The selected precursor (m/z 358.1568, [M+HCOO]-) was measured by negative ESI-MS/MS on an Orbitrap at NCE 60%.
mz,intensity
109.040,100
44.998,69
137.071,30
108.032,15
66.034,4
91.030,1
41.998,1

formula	C15H21F2N3O2
smiles	CCOc1cccc(NC(=O)NC2(C)CCC(F)(F)CC2)n1
